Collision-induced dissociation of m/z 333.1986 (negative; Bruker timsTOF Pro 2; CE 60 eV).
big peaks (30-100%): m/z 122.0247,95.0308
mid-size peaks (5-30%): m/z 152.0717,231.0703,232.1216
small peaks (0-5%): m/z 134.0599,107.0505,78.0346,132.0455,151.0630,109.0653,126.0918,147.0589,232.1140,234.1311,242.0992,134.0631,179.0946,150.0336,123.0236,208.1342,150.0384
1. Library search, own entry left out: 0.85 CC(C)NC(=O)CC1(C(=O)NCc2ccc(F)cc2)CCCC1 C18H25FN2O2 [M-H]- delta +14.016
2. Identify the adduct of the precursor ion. [M-H]-
3. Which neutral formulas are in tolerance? C19H27FN2O2 (+0.7 ppm), C20H31O2P (-0.9 ppm), C11H26N8O4 (-5.5 ppm), C19H30N2OS (-6.0 ppm); 18 CHNOPSFCl formulas within 10 ppm
4. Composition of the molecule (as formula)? C19H27FN2O2
5. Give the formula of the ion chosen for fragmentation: C19H26FN2O2-
6. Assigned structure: CC(C)(C)NC(=O)CC1(C(=O)NCc2ccc(F)cc2)CCCC1
